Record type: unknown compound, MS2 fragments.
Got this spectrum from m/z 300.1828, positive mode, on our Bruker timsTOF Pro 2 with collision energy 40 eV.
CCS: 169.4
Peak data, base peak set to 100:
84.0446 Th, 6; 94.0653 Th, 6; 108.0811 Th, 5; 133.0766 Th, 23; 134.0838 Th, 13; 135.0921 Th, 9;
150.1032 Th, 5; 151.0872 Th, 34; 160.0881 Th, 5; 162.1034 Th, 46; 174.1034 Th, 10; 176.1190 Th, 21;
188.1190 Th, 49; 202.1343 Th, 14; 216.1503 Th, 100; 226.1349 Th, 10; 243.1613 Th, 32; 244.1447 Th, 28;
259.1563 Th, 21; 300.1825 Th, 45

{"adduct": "[M+H]+", "formula": "C16H21N5O", "groups": "aniline nitrogen; piperidine; pyrimidine", "smiles": "C1CCC(c2nc(C)no2)CN1c1cc(C)nc(C2CC2)n1"}
